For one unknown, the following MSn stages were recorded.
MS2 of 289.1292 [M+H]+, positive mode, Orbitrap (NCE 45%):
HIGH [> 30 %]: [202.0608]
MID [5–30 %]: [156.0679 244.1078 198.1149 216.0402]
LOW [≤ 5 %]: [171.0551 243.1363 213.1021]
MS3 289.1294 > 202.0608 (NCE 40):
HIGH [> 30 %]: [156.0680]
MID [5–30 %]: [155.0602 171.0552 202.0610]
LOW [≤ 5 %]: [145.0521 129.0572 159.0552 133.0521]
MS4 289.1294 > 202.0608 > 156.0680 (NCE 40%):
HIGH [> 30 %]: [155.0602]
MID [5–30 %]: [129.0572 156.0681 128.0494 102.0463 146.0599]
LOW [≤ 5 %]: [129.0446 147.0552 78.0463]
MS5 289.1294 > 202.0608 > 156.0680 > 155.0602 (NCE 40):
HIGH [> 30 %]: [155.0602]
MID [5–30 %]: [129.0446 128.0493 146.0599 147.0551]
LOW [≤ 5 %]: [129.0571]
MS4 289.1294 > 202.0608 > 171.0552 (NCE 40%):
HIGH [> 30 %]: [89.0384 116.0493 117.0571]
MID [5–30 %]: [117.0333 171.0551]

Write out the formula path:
C14H17N4O3+ -(C4H9NO)-> C10H8N3O2+ -(NO2)-> C10H8N2+ -(H)-> C10H7N2+
C14H17N4O3+ -(C4H9NO)-> C10H8N3O2+ -(HNO)-> C10H7N2O+
1. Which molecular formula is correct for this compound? C14H16N4O3
2. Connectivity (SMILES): c1cnc2c([N+](=O)[O-])cccc2c1NCC(C)(C)C(N)=O
